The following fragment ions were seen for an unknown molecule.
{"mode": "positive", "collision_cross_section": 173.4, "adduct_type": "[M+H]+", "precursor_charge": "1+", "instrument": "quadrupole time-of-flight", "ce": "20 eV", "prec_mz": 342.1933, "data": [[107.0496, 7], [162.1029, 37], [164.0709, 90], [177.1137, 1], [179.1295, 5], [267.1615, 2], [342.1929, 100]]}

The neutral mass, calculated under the [M+H]+ assumption, is 342.1933 - 1.0073 = 341.1860 Da.
10 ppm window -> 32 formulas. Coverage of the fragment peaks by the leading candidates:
C15H24FN5O3 -0.9 ppm, 100%
C16H28N3O3P -2.4 ppm, 100%
C18H23N5O2 +2.5 ppm, 100%
C17H28ClN3O2 -2.9 ppm, 100%
C17H27NO6 +6.4 ppm, 100%
Tied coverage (C18H23N5O2 / C17H27NO6). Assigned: C18H23N5O2 | +2.5 ppm | RDBE 10
Which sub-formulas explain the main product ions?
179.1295 C9H15N4+, loss of C9H9NO2
164.0709 C9H10NO2+, loss of C9H14N4
162.1029 C9H12N3+, loss of C9H12N2O2
107.0496 C7H7O+, loss of C11H17N5O; hydroxybenzyl
Rough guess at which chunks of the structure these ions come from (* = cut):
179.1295 *NCC1CCCN1c1cccnn1
164.0709 *Cc1ccc(OCC(N)=O)cc1
162.1029 *CC1CCCN1c1cccnn1
On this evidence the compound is 2-{4-[({[1-(pyridazin-3-yl)pyrrolidin-2-yl]methyl}amino)methyl]phenoxy}acetamide (C18H23N5O2), SMILES c1(N2CCCC2CNCc2ccc(OCC(N)=O)cc2)cccnn1.
